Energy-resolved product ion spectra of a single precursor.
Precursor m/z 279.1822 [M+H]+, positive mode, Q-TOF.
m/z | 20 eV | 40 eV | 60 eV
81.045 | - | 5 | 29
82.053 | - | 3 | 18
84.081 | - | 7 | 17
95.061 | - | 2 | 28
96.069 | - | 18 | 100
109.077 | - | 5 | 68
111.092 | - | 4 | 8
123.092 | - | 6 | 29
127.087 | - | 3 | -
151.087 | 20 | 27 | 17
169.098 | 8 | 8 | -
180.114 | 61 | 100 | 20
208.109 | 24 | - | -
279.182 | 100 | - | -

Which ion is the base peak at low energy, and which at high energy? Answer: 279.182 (C14H23N4O2+) and 96.069 (C5H8N2+), respectively.
1. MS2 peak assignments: 208.109 C10H14N3O2+, 180.114 C9H14N3O+, 151.087 C8H11N2O+, 123.092 C7H11N2+, 109.077 C6H9N2+, 96.069 C5H8N2+, 95.061 C5H7N2+, 84.081 C5H10N+
2. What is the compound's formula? C14H22N4O2
3. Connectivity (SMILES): CCCc1nccn1CC(=O)NCC(=O)N1CCCC1
